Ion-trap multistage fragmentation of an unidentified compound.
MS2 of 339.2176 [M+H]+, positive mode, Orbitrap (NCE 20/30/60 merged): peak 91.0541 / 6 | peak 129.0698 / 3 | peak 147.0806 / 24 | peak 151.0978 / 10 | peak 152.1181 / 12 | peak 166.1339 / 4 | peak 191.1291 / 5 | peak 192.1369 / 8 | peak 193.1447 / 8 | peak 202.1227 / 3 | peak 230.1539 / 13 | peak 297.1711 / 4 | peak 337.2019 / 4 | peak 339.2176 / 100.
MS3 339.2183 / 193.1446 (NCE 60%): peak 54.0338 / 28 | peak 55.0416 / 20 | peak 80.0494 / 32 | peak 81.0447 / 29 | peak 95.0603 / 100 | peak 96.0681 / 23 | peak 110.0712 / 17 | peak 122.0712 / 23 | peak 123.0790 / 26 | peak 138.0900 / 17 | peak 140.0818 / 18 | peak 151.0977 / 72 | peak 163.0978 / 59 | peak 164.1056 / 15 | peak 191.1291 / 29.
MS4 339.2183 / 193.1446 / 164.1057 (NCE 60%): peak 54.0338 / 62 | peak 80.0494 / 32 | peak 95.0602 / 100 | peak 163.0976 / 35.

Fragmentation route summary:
C20H27N4O+, minus C10H10O gives C10H17N4+, minus C2H5 gives C8H12N4+
{"formula": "C20H26N4O", "smiles": "n1c(N2CCCC2)nc(C)c(NC(=O)CCCc2ccccc2)c1C"}
